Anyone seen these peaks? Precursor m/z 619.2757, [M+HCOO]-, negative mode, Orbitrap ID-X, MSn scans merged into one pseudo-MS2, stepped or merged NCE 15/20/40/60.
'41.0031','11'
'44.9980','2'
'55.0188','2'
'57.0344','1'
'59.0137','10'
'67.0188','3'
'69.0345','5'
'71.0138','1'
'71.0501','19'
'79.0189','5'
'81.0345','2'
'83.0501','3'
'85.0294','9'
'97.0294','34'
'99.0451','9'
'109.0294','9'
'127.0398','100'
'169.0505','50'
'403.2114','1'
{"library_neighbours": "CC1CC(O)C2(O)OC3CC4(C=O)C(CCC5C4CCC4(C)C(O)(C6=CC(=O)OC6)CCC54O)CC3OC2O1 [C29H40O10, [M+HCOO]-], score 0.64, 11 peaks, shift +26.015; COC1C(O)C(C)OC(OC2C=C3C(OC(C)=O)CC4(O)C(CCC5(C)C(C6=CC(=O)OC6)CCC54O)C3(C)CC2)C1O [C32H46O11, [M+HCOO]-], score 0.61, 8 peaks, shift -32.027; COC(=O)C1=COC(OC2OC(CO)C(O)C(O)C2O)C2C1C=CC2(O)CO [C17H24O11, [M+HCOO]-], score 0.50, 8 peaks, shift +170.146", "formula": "C31H42O10", "fragments": "169.0505 C8H9O4-, 127.0398 C6H7O3-, 97.0294 C5H5O2-", "np_class": "Terpenoids > Steroids > Cardenolides", "name": "Asclepin", "smiles": "CC(=O)OC1CC(C)OC2OC3CC4CCC5C(CCC6(C)C(C7=CC(=O)OC7)CCC56O)C4(C=O)CC3OC12O", "reported_from": "Asclepias curassavica, Asclepias vestita"}
